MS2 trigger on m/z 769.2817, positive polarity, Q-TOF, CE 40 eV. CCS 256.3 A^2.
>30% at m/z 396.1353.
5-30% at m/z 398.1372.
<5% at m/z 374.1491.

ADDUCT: [2M+Na]+
NEUTRAL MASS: 373.1460
FORMULA: C19H23N3O3S
